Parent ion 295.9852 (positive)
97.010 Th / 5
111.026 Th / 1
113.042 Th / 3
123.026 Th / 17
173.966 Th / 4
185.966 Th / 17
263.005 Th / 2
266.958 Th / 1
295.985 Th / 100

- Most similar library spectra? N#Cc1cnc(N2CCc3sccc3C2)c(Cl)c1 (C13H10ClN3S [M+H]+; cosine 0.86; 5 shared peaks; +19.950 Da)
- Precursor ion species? [M+H-H2O]+
- Monoisotopic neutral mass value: 312.9884
- Based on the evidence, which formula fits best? C11H12BrN3OS
- Major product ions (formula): 185.966 C5H5BrN3+; 123.026 C7H7S+; 97.010 C5H5S+
- Give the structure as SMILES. OC(CNc1ncc(Br)cn1)c1sccc1C
- Instrument: Orbitrap ID-X
- Energy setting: 20% (normalized)
